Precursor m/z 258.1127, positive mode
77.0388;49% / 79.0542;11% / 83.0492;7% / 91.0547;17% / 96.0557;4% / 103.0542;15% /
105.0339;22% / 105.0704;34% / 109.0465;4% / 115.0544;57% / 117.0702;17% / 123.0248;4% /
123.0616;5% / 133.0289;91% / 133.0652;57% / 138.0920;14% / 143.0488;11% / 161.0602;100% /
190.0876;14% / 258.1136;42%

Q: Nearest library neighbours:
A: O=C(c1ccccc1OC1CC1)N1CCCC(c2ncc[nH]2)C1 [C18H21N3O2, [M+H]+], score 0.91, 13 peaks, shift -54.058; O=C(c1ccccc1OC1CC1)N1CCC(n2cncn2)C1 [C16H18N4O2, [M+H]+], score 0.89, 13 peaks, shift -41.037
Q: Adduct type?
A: [M+H-CH3OH]+
Q: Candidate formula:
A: C16H19NO4
Q: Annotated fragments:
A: 161.0602 C10H9O2+; 133.0652 C9H9O+; 133.0289 C8H5O2+; 115.0544 C9H7+; 77.0388 C6H5+
Q: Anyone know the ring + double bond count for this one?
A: 8
Q: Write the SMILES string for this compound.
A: COC(=O)C1(CNC(=O)c2ccccc2OC2CC2)CC1
Q: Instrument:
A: Bruker timsTOF Pro 2
Q: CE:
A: stepped 20/40/60 eV
Q: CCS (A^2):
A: 157.5
